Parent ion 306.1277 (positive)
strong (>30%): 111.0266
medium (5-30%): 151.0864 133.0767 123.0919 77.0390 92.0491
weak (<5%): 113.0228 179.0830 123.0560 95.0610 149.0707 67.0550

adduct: [M+H]+
formula: C15H19N3O2S
rdbe: 8
smiles: s1cccc1C(C)NC(=O)c1cn(C)nc1C1CCOC1
name: 1-methyl-3-(oxolan-3-yl)-N-[1-(thiophen-2-yl)ethyl]-1H-pyrazole-4-carboxamide
instrument: Bruker timsTOF Pro 2
collision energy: 40 eV
ccs: 171.4
